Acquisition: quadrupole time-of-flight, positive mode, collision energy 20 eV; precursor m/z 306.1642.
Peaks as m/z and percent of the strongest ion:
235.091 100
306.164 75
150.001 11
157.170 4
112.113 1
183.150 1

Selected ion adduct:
[M+H]+
Fragment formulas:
235.091 C12H15N2OS+; 157.170 C9H21N2+; 150.001 C7H4NOS+
Which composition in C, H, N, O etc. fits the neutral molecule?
C16H23N3OS
Compound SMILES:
CCN(CCCN1CCCC1)C(=O)c1cc2[nH]ccc2s1
